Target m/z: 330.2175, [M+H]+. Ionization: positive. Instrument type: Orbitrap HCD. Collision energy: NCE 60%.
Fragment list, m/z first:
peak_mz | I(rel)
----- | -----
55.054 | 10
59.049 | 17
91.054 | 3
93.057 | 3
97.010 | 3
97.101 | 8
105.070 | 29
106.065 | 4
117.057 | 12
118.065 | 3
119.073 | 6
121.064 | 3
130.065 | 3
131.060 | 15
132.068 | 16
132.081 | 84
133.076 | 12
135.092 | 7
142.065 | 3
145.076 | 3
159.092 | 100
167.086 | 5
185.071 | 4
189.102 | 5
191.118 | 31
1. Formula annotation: C19H27N3O2
2. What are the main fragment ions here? 191.118 C11H15N2O+; 159.092 C10H11N2+; 132.081 C9H10N+
3. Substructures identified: methoxy; urea; benzene ring; indole
4. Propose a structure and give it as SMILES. COCCn1cc(NC(=O)NC2CCCCC2C)c2ccccc21
